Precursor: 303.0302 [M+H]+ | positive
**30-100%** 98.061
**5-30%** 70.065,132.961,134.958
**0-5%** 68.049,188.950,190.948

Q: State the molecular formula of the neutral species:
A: C12H12Cl2N2O3
Q: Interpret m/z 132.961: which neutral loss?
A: C7H10N2O3
Q: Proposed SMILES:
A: CN1CC(NC(=O)c2cc(Cl)cc(Cl)c2O)CC1=O
Q: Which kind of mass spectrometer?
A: Bruker timsTOF Pro 2
Q: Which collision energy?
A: 60 eV
Q: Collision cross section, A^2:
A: 168.0
